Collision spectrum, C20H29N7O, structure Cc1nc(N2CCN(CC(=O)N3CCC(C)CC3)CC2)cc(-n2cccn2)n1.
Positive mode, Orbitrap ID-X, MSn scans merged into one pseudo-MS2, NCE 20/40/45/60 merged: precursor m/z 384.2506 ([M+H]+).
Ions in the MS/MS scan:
44.0495 / 4, 67.0290 / 9, 69.0446 / 4, 82.0650 / 5, 92.0494 / 3, 93.0446 / 10, 118.0399 / 5, 119.0603 / 3, 120.0681 / 3, 161.0821 / 3, 175.0979 / 4, 176.0931 / 24, 202.1086 / 100, 228.1244 / 73, 257.1508 / 23, 384.2505 / 74
